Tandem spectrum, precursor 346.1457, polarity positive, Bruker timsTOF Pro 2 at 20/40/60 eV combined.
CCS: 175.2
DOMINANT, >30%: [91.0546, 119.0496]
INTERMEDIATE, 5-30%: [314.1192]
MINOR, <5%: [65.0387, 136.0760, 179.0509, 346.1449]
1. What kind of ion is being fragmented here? [M+H]+
2. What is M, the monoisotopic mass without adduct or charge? 345.1376
3. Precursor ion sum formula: C19H21FNO4+
4. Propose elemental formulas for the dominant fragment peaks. 314.1192 C18H17FNO3+; 119.0496 C8H7O+; 91.0546 C7H7+
5. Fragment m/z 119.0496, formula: C8H7O+
6. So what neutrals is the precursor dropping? CH4O (methanol) to 314.1192
7. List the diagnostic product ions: 91.0546 = benzyl/tropylium
8. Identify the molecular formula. C19H20FNO4
9. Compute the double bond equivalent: 10
10. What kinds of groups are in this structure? ester, amide, phenol, methoxy, benzene ring, aryl fluoride
11. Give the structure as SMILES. COC(=O)C(CNC(=O)c1ccccc1C)Cc1ccc(O)c(F)c1
